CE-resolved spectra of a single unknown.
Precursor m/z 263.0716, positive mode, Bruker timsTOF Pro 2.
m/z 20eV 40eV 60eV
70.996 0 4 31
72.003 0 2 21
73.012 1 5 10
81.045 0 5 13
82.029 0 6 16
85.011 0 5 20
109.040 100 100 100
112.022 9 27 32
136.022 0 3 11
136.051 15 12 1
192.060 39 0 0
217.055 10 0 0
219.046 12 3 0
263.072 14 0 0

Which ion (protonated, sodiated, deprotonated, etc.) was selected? [M+H]+
Which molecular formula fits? C10H10N6OS
SMILES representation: Cc1cnc(Cn2nnc3c(cnn3C)c2=O)s1
